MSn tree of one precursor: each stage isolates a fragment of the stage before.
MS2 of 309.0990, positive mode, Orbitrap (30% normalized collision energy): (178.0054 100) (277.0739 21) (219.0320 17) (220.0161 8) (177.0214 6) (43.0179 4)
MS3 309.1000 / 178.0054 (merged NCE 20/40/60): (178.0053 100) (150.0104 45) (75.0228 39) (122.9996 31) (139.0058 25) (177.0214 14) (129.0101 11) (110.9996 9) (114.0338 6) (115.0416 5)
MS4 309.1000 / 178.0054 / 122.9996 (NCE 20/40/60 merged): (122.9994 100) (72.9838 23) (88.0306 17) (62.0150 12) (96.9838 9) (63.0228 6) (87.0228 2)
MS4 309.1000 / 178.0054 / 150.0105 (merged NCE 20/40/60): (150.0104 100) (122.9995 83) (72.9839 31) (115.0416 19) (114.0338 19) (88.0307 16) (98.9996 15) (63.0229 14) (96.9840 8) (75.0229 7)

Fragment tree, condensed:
C15H18ClN2O3+, minus C6H13NO2 gives C9H5ClNO+, minus C2HNO gives C7H4Cl+
C15H18ClN2O3+, minus C6H13NO2 gives C9H5ClNO+, minus CO gives C8H5ClN+
{"adduct": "[M+H]+", "formula": "C15H17ClN2O3", "smiles": "COCC(C)NC(=O)c1c(-c2ccccc2Cl)noc1C"}
